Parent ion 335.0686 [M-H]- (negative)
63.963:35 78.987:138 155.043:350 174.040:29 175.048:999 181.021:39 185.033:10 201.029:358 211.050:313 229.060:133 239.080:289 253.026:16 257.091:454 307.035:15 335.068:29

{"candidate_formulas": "C13H15F3N2O3S (+1.0 ppm), C11H14F6N2OS (+8.3 ppm), C9H11F3N8OS (+9.0 ppm); 105 CHNOPSFCl formulas within 10 ppm", "formula": "C13H15F3N2O3S", "fragments": "257.091 C12H12F3N2O-; 239.080 C12H10F3N2-; 229.060 C10H8F3N2O-; 211.050 C10H6F3N2-; 201.029 C8H4F3N2O-; 175.048 C7H6F3N2-; 155.043 C7H5F2N2-; 78.987 CH3O2S-", "smiles": "CS(=O)(=O)Nc1ccc(C(F)(F)F)cc1NC(=O)C1CCC1", "instrument": "Bruker timsTOF Pro 2", "collision_energy": "40 eV", "ccs": "174.4"}
